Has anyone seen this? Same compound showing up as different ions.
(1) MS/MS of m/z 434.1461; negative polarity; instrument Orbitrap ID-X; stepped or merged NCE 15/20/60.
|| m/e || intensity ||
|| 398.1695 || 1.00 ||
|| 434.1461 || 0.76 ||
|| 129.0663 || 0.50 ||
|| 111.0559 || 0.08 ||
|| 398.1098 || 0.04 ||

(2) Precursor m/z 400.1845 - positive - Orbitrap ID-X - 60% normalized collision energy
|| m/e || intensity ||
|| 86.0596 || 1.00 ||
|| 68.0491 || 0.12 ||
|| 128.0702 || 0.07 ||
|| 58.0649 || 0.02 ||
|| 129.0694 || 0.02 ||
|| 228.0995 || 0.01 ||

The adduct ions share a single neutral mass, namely 399.1767 from 434.1461 as [M+Cl]-, 399.1772 from 400.1845 as [M+H]+.
1. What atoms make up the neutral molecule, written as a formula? C19H24F3N3O3
2. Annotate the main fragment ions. from the [M+Cl]- precursor, 398.1695 C19H23F3N3O3-, 129.0663 C5H9N2O2-, 111.0559 C5H7N2O-
3. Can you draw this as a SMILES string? CC(=O)N1CC(O)CC1C(=O)NC1CN(CC(F)(F)F)CC1c1ccccc1
